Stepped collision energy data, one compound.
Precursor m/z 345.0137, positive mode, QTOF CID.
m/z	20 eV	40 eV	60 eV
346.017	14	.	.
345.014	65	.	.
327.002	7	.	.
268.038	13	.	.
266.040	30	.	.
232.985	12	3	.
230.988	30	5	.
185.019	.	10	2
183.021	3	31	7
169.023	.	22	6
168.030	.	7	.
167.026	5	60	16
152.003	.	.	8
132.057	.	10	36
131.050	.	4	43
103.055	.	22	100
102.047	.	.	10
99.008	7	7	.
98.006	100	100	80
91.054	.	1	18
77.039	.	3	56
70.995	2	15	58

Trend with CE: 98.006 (C4H4NS+) dominant early, 103.055 (C8H7+) dominant late.
Question: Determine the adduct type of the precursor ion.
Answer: [M+H]+
Question: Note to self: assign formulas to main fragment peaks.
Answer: 230.988 C9H8ClO3S+, 167.026 C9H8ClO+, 131.050 C9H7O+, 103.055 C8H7+, 98.006 C4H4NS+, 91.054 C7H7+, 77.039 C6H5+
Question: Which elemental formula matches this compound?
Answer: C13H13ClN2O3S2
Question: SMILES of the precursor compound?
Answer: CC1Cc2cc(S(=O)(=O)NCc3cscn3)cc(Cl)c2O1
